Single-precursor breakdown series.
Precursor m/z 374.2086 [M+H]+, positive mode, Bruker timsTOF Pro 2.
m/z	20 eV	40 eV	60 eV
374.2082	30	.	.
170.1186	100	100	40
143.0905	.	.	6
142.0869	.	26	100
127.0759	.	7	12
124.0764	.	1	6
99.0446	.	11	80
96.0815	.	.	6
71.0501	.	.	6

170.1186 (C9H16NO2+) dominates at low energy and 142.0869 (C7H12NO2+) at high energy.
Q: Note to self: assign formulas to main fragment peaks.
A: 170.1186 C9H16NO2+; 142.0869 C7H12NO2+; 127.0759 C7H11O2+; 99.0446 C5H7O2+
Q: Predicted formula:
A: C20H27N3O4
Q: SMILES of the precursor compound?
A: CCOC(=O)C1CCCN(CC(=O)N2c3ccccc3NC(=O)C2(C)C)C1
